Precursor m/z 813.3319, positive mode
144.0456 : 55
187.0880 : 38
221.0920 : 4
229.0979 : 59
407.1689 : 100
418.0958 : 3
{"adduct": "[2M+H]+", "neutral_mass": "406.1617", "formula": "C20H21F3N4O2", "rdbe": "11", "smiles": "Cc1nn(CC(F)(F)F)c(C)c1C1COCCN1C(=O)c1cccc2cc[nH]c12", "name": "7-{3-[3,5-dimethyl-1-(2,2,2-trifluoroethyl)-1H-pyrazol-4-yl]morpholine-4-carbonyl}-1H-indole", "instrument": "Bruker timsTOF Pro 2", "collision_energy": "stepped 20/40/60 eV", "ccs": "267.3"}
